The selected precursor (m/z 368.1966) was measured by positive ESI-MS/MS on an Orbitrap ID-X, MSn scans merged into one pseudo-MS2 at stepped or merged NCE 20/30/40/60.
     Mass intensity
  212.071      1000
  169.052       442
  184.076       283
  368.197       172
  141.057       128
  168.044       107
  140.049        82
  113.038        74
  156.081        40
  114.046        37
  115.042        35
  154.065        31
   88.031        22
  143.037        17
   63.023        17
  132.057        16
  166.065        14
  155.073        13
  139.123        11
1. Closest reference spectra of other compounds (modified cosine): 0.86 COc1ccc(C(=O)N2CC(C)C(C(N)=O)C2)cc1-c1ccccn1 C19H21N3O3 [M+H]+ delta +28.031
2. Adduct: [M+H]+
3. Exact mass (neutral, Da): 367.1896
4. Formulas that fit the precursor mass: C21H25N3O3 (-0.7 ppm), C12H27FN7O3P (-1.0 ppm), C16H28F3N3OS (-3.3 ppm); 22 CHNOPSFCl formulas within 5 ppm
5. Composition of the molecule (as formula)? C21H25N3O3
6. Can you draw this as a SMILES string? COc1ccc(C(=O)N2CCC(N(C)C(C)=O)CC2)cc1-c1ccccn1
